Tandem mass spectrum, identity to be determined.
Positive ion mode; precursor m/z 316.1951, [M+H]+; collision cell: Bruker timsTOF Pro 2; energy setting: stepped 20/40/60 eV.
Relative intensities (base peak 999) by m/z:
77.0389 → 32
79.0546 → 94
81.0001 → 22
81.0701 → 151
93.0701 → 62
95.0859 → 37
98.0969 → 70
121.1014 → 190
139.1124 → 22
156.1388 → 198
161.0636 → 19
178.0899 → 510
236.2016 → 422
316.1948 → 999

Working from [M+H]+: M = 316.1951 - 1.0073 = 315.1878 Da.
For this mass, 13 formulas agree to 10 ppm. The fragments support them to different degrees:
C14H23F2N5O +2.4 ppm, 76%
C16H29NO3S +3.2 ppm, 99%
C9H26FN7O2S +8.1 ppm, 44%
C13H25N5O4 -9.0 ppm, 47%
Best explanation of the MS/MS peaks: C16H29NO3S (+3.2 ppm, RDBE 3).
Top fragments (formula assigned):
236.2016 C15H26NO+, loss of CH4O2S
178.0899 C7H16NO2S+, loss of C9H14O
156.1388 C9H18NO+, loss of C7H12O2S
121.1014 C9H13+, loss of C7H17NO3S
98.0969 C6H12N+, loss of C10H18O3S
95.0859 C7H11+, loss of C9H19NO3S
93.0701 C7H9+, loss of C9H21NO3S
81.0701 C6H9+, loss of C10H21NO3S
79.0546 C6H7+, loss of C10H23NO3S
Bond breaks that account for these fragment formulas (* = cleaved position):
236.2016 *C1CCCC(NC(=O)CCC2CCCCC2)C1
178.0899 *NC1CCCC(S(C)(=O)=O)C1
156.1388 *NC(=O)CCC1CCCCC1
98.0969 *NC1CCCC(*)C1
The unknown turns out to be 3-cyclohexyl-N-(3-methanesulfonylcyclohexyl)propanamide; its formula is C16H29NO3S and its SMILES is C1(S(C)(=O)=O)CCCC(NC(=O)CCC2CCCCC2)C1.
